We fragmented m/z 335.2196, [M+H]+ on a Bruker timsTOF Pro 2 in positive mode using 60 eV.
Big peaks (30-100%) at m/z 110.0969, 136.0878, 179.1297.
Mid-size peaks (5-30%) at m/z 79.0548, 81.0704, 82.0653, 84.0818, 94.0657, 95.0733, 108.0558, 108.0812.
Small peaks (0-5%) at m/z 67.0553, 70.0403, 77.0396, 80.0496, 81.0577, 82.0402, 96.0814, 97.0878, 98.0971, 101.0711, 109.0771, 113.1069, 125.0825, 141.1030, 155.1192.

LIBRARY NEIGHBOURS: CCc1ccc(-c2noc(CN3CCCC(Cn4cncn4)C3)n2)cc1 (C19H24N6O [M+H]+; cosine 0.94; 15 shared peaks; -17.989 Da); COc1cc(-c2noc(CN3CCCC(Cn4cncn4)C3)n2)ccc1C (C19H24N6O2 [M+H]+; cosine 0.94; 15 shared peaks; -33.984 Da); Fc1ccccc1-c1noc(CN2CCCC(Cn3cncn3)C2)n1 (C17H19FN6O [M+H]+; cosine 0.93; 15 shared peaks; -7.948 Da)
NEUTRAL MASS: 334.2117
FORMULA: C16H26N6O2
FRAGMENTS: 179.1297 C9H15N4+, 136.0878 C7H10N3+, 110.0969 C7H12N+, 108.0812 C7H10N+, 108.0558 C5H6N3+, 95.0733 C6H9N+, 84.0818 C5H10N+, 81.0704 C6H9+
DIAGNOSTIC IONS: 84.0818 = tetrahydropyridinium (piperidine type)
SMILES: O=C(CN1CCCC(Cn2cncn2)C1)NC1CCCCNC1=O
